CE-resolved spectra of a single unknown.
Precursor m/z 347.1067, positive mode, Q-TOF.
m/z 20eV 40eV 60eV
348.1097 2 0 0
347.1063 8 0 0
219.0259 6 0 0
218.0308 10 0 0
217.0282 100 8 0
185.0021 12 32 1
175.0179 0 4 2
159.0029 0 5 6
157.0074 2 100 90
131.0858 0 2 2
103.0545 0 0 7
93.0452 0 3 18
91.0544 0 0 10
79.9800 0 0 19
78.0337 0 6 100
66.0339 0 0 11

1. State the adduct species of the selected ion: [M+H]+
2. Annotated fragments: 185.0021 C6H5N2O3S+; 157.0074 C5H5N2O2S+; 79.9800 H2NO2S+; 78.0337 C5H4N+; 66.0339 C4H4N+
3. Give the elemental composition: C17H18N2O4S
4. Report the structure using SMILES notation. COC(=O)c1ccc(S(=O)(=O)NC2(c3ccccc3)CCC2)cn1
5. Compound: methyl 5-[(1-phenylcyclobutyl)sulfamoyl]pyridine-2-carboxylate
